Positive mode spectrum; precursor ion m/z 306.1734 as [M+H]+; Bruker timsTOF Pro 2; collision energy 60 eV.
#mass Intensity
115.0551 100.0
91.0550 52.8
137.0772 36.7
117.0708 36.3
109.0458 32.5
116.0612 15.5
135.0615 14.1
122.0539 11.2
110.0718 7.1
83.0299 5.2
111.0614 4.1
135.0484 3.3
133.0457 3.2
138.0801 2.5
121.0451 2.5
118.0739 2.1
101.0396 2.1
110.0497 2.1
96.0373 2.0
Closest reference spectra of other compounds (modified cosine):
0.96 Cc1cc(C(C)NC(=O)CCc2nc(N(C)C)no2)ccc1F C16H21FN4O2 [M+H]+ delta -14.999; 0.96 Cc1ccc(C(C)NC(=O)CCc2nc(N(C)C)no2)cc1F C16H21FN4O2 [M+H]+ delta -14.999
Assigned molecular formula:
C15H20FN5O
Annotate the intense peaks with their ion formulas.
137.0772 C9H10F+; 135.0615 C9H8F+; 109.0458 C7H6F+
Determine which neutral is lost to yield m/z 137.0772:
C6H11N5O
Please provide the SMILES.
Cc1cc(F)ccc1C(C)n1cc(C(C)(C)NC(N)=O)nn1
